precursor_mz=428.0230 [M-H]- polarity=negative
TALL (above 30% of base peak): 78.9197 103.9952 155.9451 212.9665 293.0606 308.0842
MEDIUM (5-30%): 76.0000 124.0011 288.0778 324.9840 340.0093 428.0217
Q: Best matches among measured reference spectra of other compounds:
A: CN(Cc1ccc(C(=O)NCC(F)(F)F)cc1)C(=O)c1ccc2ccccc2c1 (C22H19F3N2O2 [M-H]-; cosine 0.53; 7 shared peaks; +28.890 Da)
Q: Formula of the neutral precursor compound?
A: C17H15BrF3N3O2
Q: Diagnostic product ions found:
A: 78.9197 = bromide
Q: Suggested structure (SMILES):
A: CN(Cc1ccc(C(=O)NCC(F)(F)F)cc1)C(=O)c1cncc(Br)c1
Q: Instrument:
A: Bruker timsTOF Pro 2
Q: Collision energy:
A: 40 eV
Q: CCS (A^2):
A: 197.3
